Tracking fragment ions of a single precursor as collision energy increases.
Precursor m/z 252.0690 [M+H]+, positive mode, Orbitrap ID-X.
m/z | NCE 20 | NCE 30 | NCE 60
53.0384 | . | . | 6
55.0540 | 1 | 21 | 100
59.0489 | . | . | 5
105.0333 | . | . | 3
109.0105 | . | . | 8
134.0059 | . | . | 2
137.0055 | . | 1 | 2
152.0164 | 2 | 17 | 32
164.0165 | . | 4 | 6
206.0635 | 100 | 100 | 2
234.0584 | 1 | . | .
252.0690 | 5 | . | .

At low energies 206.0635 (C11H12NOS+) dominates the spectrum; 55.0540 (C4H7+) does so at high energies.
FORMULA: C12H13NO3S
SMILES: CC(C)C(C(=O)O)n1sc2ccccc2c1=O
